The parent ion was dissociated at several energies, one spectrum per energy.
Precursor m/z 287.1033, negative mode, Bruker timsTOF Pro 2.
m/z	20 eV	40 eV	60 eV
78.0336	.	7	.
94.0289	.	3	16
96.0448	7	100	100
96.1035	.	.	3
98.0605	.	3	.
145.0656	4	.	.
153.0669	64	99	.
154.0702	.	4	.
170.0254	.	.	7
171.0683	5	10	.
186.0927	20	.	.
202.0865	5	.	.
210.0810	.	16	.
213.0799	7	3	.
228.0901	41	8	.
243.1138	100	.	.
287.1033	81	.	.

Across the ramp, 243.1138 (C14H15N2O2-) is the base peak at the low end and 96.0448 (C5H6NO-) at the high end.
adduct: [M-H]-
fragments: 243.1138 C14H15N2O2-; 228.0901 C13H12N2O2-; 210.0810 C13H10N2O-; 153.0669 C7H9N2O2-; 96.0448 C5H6NO-; 94.0289 C5H4NO-
formula: C15H16N2O4
name: 4-{[1-(3,5-dimethyl-1,2-oxazol-4-yl)-N-methylformamido]methyl}benzoic acid
smiles: Cc1noc(C)c1C(=O)N(C)Cc1ccc(C(=O)O)cc1
